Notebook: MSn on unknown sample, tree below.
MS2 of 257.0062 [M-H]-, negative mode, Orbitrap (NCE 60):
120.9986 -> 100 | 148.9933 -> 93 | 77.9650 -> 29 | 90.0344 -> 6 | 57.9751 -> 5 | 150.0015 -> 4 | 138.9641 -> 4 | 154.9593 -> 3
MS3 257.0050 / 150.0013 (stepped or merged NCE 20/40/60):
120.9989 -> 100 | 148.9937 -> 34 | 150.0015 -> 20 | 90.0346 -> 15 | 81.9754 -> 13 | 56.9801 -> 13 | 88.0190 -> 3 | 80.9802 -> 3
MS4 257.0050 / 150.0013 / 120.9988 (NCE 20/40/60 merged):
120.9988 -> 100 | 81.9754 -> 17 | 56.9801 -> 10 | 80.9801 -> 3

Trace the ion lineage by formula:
C9H9N2O3S2-, minus C2H5NO2S gives C7H4NOS-, minus CHO gives C6H3NS-
Q: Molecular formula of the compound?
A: C9H10N2O3S2
Q: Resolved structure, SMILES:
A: NS(=O)(=O)c1nc2ccc(OCC)cc2s1
Q: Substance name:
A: ethoxzolamide
